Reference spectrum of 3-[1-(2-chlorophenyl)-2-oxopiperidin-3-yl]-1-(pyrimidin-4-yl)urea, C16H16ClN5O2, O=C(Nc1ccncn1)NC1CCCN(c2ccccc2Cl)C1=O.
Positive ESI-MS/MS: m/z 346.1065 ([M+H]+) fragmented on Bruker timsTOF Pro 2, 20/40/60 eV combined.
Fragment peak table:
peak_mz | int | Annotation
96.056 | 13 | C4H6N3+
122.038 | 11 | 
180.058 | 21 | C10H11ClN+
208.070 | 16 | 
225.079 | 100 | C11H14ClN2O+
CCS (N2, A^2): 249.4
